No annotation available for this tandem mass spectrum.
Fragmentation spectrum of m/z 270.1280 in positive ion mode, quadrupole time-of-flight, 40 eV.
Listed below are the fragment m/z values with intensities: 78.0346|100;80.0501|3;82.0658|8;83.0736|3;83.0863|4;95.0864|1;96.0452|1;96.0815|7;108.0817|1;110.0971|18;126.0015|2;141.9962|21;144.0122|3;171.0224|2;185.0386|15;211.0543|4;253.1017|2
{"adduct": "[M+H]+", "neutral_mass": "269.1198", "precursor_ion": "C12H20N3O2S+", "formula": "C12H19N3O2S", "rdbe": "5", "groups": "primary amine; sulfonamide; pyridine; piperidine", "name": "1-[1-(pyridine-3-sulfonyl)piperidin-3-yl]ethan-1-amine", "smiles": "S(=O)(=O)(c1cccnc1)N1CCCC(C(C)N)C1"}
